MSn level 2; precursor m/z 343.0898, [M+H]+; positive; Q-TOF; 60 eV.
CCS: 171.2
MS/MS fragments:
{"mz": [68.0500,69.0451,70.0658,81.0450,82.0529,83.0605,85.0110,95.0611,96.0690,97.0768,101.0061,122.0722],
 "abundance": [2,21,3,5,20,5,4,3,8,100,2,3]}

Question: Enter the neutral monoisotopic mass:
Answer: 342.0820
Question: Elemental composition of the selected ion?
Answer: C13H19N4O3S2+
Question: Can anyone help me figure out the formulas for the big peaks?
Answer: 97.0768 C5H9N2+, 96.0690 C5H8N2+, 83.0605 C4H7N2+, 82.0529 C4H6N2+, 69.0451 C3H5N2+
Question: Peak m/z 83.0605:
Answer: C4H7N2+
Question: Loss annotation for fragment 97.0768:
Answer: C8H10N2O3S2
Question: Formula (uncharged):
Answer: C13H18N4O3S2
Question: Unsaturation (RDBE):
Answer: 7
Question: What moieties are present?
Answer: methoxy; tertiary amine; sulfonamide; piperazine; thiophene; imidazole
Question: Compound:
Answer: 2-(1H-imidazol-2-yl)-4-[(3-methoxythiophen-2-yl)sulfonyl]-1-methylpiperazine
Question: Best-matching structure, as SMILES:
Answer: c1cc(OC)c(S(=O)(=O)N2CCN(C)C(c3ncc[nH]3)C2)s1
